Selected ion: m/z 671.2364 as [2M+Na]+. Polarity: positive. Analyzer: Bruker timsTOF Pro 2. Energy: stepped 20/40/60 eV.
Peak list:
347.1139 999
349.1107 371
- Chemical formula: C16H21ClN2O3
- Total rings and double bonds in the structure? 7
